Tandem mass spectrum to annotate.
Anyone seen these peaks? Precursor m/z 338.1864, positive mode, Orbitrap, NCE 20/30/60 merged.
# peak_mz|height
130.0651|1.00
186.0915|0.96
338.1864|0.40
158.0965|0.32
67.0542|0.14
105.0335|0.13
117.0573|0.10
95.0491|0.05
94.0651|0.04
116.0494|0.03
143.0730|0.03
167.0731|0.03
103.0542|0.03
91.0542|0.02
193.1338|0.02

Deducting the [M+H]+ adduct from the precursor gives 338.1864 - 1.0073 = 337.1791 Da.
My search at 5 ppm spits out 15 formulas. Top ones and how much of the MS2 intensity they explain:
C20H23N3O2 +0.3 ppm, 100%
C17H24FN3O3 -3.1 ppm, 99%
C18H28NO3P -4.6 ppm, 98%
C13H20FN9O +4.9 ppm, 100%
Rather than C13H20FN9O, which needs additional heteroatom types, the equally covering C20H23N3O2 is selected (+0.3 ppm, RDBE 11).
So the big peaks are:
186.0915 C12H12NO+, loss of C8H12N2O
158.0965 C11H12N+, loss of C9H12N2O2
130.0651 C9H8N+, loss of C11H16N2O2
117.0573 C8H7N+, loss of C12H17N2O2
116.0494 C8H6N+, loss of C12H18N2O2
105.0335 C7H5O+, loss of C13H19N3O
95.0491 C6H7O+, loss of C14H17N3O
94.0651 C6H8N+, loss of C14H16N2O2
67.0542 C5H7+, loss of C15H17N3O2
Output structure CN(CCCc1cc(-c2ccccc2)no1)C(=O)C1(C#N)CCCC1, formula C20H23N3O2.
